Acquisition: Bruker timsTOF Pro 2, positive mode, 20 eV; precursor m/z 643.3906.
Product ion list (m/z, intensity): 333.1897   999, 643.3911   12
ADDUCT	[2M+Na]+
FORMULA	C15H26N4O3
FRAGMENTS	333.1897 C15H26N4NaO3+
